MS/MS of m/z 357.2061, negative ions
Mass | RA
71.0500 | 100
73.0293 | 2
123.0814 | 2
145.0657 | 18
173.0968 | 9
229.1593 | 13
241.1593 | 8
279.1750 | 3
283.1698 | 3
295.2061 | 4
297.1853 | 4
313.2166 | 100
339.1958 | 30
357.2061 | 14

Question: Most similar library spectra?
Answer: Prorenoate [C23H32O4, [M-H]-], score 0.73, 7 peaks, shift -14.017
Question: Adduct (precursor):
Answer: [M-H]-
Question: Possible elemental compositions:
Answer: C12H32Cl2N8 (+1.9 ppm), C10H31ClN10S (-2.4 ppm), C22H30O4 (-2.9 ppm); 17 CHNOPSFCl formulas within 5 ppm
Question: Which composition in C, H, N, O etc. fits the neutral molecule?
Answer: C22H30O4
Question: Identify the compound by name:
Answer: Canrenoic acid
Question: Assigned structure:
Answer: CC12CCC(=O)C=C1C=CC1C2CCC2(C)C1CCC2(O)CCC(=O)O
Question: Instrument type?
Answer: Orbitrap ID-X
Question: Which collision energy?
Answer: NCE 45%
